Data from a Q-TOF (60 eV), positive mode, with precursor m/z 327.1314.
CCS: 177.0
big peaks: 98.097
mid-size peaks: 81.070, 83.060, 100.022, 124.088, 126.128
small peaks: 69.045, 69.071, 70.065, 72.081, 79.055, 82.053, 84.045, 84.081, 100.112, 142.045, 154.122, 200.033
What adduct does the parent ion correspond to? [M+H]+
Based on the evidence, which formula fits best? C14H22N4OS2
Which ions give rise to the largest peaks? 126.128 C8H16N+; 98.097 C6H12N+; 81.070 C6H9+
What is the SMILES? CC(Sc1nnc(NC2CC2)s1)C(=O)N1CCCCCC1
Name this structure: 1-(azepan-1-yl)-2-{[5-(cyclopropylamino)-1,3,4-thiadiazol-2-yl]sulfanyl}propan-1-one
